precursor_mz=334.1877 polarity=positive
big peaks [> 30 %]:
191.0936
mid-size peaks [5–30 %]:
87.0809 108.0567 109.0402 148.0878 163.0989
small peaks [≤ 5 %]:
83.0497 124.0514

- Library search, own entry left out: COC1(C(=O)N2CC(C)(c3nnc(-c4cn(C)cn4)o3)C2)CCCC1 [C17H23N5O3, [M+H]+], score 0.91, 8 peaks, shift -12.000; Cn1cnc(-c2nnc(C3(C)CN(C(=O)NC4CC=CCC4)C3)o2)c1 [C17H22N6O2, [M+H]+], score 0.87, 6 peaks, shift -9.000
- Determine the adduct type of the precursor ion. [M+H]+
- Mass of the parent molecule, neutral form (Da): 333.1801
- Formula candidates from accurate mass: C8H25ClFN9O2 (+0.1 ppm), C16H23N5O3 (+1.0 ppm), C10H25F2N5O5 (-5.9 ppm), C14H22F3N5O (+8.3 ppm), C11H21F2N9O (-9.9 ppm); 22 CHNOPSFCl formulas within 10 ppm
- What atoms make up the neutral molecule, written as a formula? C16H23N5O3
- Label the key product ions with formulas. 191.0936 C9H11N4O+; 163.0989 C8H11N4+; 109.0402 C5H5N2O+; 108.0567 C5H6N3+; 87.0809 C5H11O+
- Functional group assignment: amide, methoxy, imidazole
- Which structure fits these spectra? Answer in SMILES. CCC(C)(OC)C(=O)N1CC(C)(c2nnc(-c3cn(C)cn3)o2)C1
- Record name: 2-methoxy-2-methyl-1-{3-methyl-3-[5-(1-methyl-1H-imidazol-4-yl)-1,3,4-oxadiazol-2-yl]azetidin-1-yl}butan-1-one
- Which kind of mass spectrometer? Bruker timsTOF Pro 2
- Energy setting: 40 eV
- CCS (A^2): 182.2
